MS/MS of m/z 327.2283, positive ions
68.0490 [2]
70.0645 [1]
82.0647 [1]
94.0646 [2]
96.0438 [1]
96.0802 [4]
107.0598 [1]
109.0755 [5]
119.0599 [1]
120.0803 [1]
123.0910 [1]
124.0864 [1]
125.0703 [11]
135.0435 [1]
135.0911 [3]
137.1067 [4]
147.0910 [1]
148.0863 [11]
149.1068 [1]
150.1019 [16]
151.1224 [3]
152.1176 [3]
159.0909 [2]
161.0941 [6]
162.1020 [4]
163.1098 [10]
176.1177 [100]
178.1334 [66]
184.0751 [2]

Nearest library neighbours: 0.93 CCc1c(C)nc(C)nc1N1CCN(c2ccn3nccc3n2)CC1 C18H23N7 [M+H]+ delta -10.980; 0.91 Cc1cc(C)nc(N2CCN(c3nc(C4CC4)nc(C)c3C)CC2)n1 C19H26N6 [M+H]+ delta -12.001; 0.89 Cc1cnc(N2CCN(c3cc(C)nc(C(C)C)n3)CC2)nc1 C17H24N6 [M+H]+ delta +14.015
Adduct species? [M+H]+
Formulas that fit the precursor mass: C10H30N8O2S (-0.7 ppm), C18H26N6 (-2.7 ppm), C11H31N6O3P (+4.6 ppm); 8 CHNOPSFCl formulas within 5 ppm
Anyone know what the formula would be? C18H26N6
Which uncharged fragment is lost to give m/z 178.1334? C8H11N3
Which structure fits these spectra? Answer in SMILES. CCc1c(C)nc(C)nc1N1CCN(c2nc(C)cc(C)n2)CC1
MS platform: Orbitrap ID-X
Energy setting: NCE 60%
